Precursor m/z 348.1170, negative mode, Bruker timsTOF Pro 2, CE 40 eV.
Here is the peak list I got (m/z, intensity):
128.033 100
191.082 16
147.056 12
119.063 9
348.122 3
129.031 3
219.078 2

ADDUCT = [M-H]-
FORMULA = C17H17F2N3O3
SMILES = COCC(=O)Nc1cccc(NCC(=O)Nc2ccc(F)c(F)c2)c1
